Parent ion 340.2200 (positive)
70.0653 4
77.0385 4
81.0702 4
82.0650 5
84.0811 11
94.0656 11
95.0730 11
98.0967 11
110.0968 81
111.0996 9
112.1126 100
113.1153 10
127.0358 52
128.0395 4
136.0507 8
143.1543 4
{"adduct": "[M+H]+", "neutral_mass": "339.2122", "candidate_formulas": "C18H27F2N3O (+1.5 ppm), C13H30FN5O2S (+6.8 ppm), C16H35ClNO2P (+9.8 ppm); 21 CHNOPSFCl formulas within 10 ppm", "formula": "C18H27F2N3O", "fragments": "127.0358 C7H5F2+; 112.1126 C7H14N+; 110.0968 C7H12N+; 98.0967 C6H12N+; 95.0730 C6H9N+; 94.0656 C6H8N+; 84.0811 C5H10N+; 82.0650 C5H8N+", "diagnostic_ions": "84.0811 = tetrahydropyridinium (piperidine type), 77.0385 = phenyl", "smiles": "CC(CNC(=O)N(C)CC1CCCN(C)C1)c1ccc(F)c(F)c1", "instrument": "Bruker timsTOF Pro 2", "collision_energy": "60 eV", "ccs": "170.1"}
